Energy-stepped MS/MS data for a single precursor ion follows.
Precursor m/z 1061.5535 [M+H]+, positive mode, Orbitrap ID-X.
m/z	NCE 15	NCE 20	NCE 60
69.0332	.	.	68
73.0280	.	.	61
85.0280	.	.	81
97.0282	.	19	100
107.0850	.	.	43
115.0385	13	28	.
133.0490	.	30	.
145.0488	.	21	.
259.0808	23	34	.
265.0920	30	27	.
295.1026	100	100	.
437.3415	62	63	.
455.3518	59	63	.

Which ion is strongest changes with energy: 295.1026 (C11H19O9+) at the low end, 97.0282 (C5H5O2+) at the high end.
Q: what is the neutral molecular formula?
C52H84O22
Classification:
Lipids and lipid-like molecules / Prenol lipids
Suggested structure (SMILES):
CC1(C=O)CCC23COC4(CCC5C6(C)CCC(OC7OCC(OC8OC(CO)C(O)C(O)C8OC8OCC(O)C(O)C8O)C(O)C7OC7OC(CO)C(O)C(O)C7O)C(C)(C)C6CCC5(C)C4(C)CC2O)C3C1
State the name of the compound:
Ardisiacrispin A
